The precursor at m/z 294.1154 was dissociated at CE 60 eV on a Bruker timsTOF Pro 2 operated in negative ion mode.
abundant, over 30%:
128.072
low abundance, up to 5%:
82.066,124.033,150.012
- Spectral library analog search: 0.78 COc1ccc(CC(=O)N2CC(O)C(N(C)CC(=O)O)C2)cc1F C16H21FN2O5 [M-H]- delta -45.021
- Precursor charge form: [M-H]-
- Which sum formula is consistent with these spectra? C15H18FNO4
- Key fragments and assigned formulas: 128.072 C6H10NO2-
- Anyone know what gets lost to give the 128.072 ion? C9H7FO2
- Structure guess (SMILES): COc1ccc(CC(=O)NC2(C(=O)O)CCCC2)cc1F
